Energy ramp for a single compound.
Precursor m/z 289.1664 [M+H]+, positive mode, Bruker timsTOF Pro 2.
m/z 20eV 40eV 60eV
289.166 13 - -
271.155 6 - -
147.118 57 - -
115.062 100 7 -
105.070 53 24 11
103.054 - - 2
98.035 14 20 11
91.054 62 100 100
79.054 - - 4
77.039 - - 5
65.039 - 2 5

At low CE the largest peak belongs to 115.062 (C3H7N4O+); by high CE, 91.054 (C7H7+) is largest.
{"formula": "C15H20N4O2", "smiles": "CC(C)CC(C(=O)NCc1n[nH]c(=O)[nH]1)c1ccccc1"}
